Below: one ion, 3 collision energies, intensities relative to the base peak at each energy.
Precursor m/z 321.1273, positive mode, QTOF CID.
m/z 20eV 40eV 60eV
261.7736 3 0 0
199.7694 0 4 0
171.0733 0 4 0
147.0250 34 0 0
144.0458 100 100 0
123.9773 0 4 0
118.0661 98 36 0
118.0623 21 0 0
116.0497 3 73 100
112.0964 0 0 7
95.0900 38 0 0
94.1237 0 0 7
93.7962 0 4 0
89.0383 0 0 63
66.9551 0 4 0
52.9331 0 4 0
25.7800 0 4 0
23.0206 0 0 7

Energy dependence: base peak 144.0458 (C9H6NO+) at low CE -> 116.0497 (C8H6N+) at high CE.
Adduct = [M+H]+
Fragments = 144.0458 C9H6NO+, 118.0661 C8H8N+, 116.0497 C8H6N+
Formula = C16H20N2O3S
Smiles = O=C(NCCC1CCS(=O)(=O)CC1)c1cc2ccccc2[nH]1
